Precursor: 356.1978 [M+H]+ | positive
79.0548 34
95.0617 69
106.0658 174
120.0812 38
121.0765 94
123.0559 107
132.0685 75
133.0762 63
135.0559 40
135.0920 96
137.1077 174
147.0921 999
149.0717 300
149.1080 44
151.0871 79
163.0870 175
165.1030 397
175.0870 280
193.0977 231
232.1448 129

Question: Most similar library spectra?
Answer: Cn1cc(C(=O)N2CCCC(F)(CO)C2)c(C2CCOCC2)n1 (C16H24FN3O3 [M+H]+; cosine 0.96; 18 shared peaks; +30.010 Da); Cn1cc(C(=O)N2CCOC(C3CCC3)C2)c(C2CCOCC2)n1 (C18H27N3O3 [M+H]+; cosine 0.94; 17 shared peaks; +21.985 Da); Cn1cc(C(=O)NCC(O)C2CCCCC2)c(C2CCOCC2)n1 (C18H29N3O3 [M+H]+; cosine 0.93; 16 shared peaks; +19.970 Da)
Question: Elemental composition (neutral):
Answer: C20H25N3O3
Question: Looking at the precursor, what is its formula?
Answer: C20H26N3O3+
Question: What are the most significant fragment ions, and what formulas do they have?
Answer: 193.0977 C10H13N2O2+; 175.0870 C10H11N2O+; 165.1030 C9H13N2O+; 163.0870 C9H11N2O+; 149.0717 C8H9N2O+; 147.0921 C9H11N2+; 137.1077 C8H13N2+; 106.0658 C7H8N+
Question: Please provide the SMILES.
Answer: CC1COc2ccccc2CN1C(=O)c1cn(C)nc1C1CCOCC1
Question: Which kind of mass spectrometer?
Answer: Bruker timsTOF Pro 2
Question: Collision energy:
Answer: 40 eV
Question: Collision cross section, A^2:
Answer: 178.7
